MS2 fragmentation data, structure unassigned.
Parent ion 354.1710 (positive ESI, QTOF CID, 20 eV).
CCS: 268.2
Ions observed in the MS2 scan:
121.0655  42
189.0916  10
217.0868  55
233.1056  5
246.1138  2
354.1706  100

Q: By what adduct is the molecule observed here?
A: [M+H]+
Q: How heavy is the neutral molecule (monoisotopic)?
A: 353.1627
Q: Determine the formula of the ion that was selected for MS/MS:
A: C21H24NO4+
Q: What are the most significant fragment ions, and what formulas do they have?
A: 217.0868 C13H13O3+, 189.0916 C12H13O2+, 121.0655 C8H9O+
Q: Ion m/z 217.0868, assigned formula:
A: C13H13O3+
Q: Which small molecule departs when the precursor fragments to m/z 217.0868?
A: C8H11NO
Q: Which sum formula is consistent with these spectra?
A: C21H23NO4
Q: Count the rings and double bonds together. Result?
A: 11
Q: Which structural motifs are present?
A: amide, methoxy, benzene ring
Q: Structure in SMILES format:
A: COc1cccc(CNC(=O)C2CC23CCOc2ccc(OC)cc23)c1
